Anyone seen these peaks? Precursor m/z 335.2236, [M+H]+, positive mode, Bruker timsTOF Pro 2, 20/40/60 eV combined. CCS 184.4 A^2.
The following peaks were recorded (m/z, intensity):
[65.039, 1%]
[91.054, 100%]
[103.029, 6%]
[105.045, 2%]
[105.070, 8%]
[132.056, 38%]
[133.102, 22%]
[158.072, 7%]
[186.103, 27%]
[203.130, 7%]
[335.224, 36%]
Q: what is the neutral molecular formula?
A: C21H26N4
Q: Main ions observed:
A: 186.103 C11H12N3+; 133.102 C10H13+; 132.056 C7H6N3+; 105.070 C8H9+; 91.054 C7H7+
Q: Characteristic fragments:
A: 91.054 = benzyl/tropylium
Q: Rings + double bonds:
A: 11
Q: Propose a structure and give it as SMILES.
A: CC(NC1CCN(c2ccc(C#N)cn2)CC1)C(C)c1ccccc1
